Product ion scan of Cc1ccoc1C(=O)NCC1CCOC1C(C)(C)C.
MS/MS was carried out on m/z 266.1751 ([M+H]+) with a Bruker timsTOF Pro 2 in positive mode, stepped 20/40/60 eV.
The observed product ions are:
81.070 2 C6H9+
109.029 100 C6H5O2+
123.117 2 C9H15+
126.056 9 C6H8NO2+
138.056 23 C7H8NO2+
266.174 3 C15H24NO3+
CCS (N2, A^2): 159.4
